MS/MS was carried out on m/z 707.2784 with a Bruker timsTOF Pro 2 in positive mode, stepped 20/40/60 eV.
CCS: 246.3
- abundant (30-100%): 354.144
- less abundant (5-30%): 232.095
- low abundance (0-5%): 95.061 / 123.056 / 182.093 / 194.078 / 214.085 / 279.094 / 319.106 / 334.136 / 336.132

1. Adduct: [2M+H]+
2. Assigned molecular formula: C17H18F3N3O2
3. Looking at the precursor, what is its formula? C34H37F6N6O4+
4. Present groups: amide; alcohol; benzene ring; pyrrolidine; pyrazole; trifluoromethyl
5. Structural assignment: Cc1cc(CC(=O)N2CC(O)CC2c2ccccc2C(F)(F)F)n[nH]1
